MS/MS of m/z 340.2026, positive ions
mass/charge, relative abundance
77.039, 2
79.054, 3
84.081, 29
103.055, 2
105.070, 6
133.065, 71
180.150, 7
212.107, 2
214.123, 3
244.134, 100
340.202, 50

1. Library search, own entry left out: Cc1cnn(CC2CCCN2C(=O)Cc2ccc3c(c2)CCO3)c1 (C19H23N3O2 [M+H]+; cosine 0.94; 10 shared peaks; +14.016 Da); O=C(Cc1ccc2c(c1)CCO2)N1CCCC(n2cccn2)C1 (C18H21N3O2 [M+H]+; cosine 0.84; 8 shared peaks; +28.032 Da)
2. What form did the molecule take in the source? [M+H]+
3. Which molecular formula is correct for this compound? C20H25N3O2
4. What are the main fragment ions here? 244.134 C15H18NO2+, 133.065 C9H9O+, 84.081 C5H10N+
5. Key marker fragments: 77.039 = phenyl
6. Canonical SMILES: Cc1cc(C)n(CC2CCCN2C(=O)Cc2ccc3c(c2)CCO3)n1
7. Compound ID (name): 2-(2,3-dihydro-1-benzofuran-5-yl)-1-{2-[(3,5-dimethyl-1H-pyrazol-1-yl)methyl]pyrrolidin-1-yl}ethan-1-one
8. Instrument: Bruker timsTOF Pro 2
9. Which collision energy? stepped 20/40/60 eV
10. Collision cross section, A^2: 185.3
